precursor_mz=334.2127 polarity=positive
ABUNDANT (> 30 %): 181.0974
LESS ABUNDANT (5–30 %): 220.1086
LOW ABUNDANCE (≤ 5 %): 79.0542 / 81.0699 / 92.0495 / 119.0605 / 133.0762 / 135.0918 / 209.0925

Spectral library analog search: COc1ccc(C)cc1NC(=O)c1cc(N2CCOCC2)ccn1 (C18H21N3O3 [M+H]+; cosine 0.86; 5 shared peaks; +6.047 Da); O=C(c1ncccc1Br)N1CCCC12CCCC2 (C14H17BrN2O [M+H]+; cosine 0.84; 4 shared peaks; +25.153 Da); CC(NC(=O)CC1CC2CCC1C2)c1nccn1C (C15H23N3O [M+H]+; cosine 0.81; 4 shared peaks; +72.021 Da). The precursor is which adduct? [M+H]+. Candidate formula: C18H27N3O3. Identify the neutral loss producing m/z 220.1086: C7H14O. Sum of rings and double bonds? 7. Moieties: amide; pyridine; piperidine; morpholine. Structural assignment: CCOC1(C)CCN(C(=O)c2cc(N3CCOCC3)ccn2)CC1. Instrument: Orbitrap ID-X. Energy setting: 60% (normalized).
